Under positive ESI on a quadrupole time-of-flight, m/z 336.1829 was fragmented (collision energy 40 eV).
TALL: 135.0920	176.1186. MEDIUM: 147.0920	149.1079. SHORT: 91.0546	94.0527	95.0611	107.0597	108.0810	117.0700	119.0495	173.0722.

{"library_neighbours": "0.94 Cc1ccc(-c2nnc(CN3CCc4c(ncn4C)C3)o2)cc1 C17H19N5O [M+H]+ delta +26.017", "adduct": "[M+H]+", "formula": "C19H21N5O", "fragments": "176.1186 C10H14N3+, 149.1079 C9H13N2+, 135.0920 C8H11N2+", "groups": "tertiary amine, benzene ring, imidazole", "smiles": "Cc1ccc(-c2nnc(CN3CCc4c(ncn4C4CC4)C3)o2)cc1", "name": "2-({1-cyclopropyl-1H,4H,5H,6H,7H-imidazo[4,5-c]pyridin-5-yl}methyl)-5-(4-methylphenyl)-1,3,4-oxadiazole"}
